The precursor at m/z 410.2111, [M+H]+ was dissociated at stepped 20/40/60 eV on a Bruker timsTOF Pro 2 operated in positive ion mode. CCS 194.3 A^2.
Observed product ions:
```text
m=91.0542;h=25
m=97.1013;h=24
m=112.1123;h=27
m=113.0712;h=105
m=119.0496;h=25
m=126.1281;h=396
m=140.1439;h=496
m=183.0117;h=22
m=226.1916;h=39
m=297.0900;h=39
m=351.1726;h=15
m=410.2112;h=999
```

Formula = C20H31N3O4S
Smiles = CNC(=O)CN(CCN1CCCC(C)(C)C1)S(=O)(=O)c1cccc2c1OCC2
